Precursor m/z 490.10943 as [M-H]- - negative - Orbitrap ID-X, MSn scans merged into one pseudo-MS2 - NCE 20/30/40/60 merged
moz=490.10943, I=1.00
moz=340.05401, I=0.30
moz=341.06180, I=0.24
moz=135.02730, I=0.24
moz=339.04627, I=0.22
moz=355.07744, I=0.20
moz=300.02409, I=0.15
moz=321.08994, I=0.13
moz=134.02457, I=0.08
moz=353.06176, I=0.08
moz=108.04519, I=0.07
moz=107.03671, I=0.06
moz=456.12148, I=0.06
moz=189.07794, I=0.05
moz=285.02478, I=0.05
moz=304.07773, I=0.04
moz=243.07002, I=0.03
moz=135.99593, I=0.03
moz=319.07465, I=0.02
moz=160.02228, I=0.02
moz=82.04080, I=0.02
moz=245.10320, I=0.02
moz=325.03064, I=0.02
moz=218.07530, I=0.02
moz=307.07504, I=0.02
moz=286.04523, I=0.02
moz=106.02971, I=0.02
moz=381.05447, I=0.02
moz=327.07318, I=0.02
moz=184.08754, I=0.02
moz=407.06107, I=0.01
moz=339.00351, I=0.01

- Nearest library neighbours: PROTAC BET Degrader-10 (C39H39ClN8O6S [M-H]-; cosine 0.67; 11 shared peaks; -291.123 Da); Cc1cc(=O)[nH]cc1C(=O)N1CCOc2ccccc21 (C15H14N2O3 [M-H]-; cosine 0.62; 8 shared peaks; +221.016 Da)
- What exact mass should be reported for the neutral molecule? 491.1183
- Which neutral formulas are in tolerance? C20H28Cl2F4NO2P (-0.8 ppm), C25H22ClN5O2S (-3.2 ppm), C13H28Cl2N9O3PS (+3.4 ppm), C16H25Cl2F2N5O6 (+3.5 ppm); 199 CHNOPSFCl formulas within 5 ppm
- Candidate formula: C25H22ClN5O2S
- What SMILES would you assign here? Cc1sc2c(c1C)C(c1ccc(Cl)cc1)=NC(CC(=O)Nc1ccc(O)cc1)c1nnc(C)n1-2
- Annotated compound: birabresib
